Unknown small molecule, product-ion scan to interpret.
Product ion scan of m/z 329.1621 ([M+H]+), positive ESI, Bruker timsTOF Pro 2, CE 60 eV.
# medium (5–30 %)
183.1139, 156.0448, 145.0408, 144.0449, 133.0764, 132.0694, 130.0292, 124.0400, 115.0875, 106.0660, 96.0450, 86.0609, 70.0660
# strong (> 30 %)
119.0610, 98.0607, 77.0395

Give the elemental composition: C17H20N4O3. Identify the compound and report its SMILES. NC(=O)C1CCN(C(=O)CCCc2nc(-c3ccccc3)no2)C1.
